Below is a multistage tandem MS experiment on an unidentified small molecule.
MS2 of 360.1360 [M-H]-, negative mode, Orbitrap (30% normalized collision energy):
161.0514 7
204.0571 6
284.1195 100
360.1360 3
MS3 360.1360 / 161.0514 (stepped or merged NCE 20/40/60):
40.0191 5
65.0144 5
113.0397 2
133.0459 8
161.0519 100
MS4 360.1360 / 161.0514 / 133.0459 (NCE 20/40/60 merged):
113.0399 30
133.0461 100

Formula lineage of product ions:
C18H19FN3O4-, minus C9H13NO4 gives C9H6FN2-, minus N2 gives C9H6F-
Candidate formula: C18H20FN3O4
Compound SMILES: c1cc(-c2cc(C(=O)N3CCC(COC)(C(=O)O)CC3)[nH]n2)ccc1F
